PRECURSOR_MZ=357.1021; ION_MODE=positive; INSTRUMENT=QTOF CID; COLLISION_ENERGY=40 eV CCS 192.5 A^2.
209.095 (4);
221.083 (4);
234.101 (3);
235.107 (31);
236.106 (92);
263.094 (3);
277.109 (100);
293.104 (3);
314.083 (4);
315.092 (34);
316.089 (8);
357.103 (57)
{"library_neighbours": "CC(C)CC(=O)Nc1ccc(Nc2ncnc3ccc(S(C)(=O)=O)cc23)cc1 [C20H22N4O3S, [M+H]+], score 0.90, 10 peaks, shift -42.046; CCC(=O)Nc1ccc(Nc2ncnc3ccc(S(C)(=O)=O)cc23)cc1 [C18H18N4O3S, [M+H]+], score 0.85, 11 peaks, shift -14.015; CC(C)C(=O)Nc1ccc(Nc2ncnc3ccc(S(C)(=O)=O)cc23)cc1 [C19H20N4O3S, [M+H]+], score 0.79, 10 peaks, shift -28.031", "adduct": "[M+H]+", "candidate_formulas": "C17H16N4O3S (+1.4 ppm), C14H23ClFO5P (-2.1 ppm), C10H18F5N2O4P (+6.7 ppm); 114 CHNOPSFCl formulas within 10 ppm", "formula": "C17H16N4O3S", "fragments": "315.092 C15H15N4O2S+, 277.109 C16H13N4O+, 263.094 C15H11N4O+", "groups": "amide, sulfone, aniline nitrogen, benzene ring, pyrimidine", "smiles": "CC(=O)Nc1ccc(Nc2ncnc3ccc(S(C)(=O)=O)cc23)cc1"}
